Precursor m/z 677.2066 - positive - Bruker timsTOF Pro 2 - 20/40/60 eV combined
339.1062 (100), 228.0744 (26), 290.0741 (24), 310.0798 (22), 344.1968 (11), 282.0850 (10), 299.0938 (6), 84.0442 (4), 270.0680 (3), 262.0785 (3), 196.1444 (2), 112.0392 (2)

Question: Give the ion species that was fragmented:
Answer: [2M+H]+
Question: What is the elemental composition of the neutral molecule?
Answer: C15H13F3N4O2
Question: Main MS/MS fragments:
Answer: 339.1062 C15H14F3N4O2+, 310.0798 C14H11F3N3O2+, 299.0938 C15H12FN4O2+, 290.0741 C14H10F2N3O2+, 282.0850 C13H11F3N3O+, 228.0744 C10H9F3N3+, 84.0442 C4H6NO+
Question: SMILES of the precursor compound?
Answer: FC(F)(F)c1c(NC(=O)C2CNC(=O)C2)cnn1-c1ccccc1
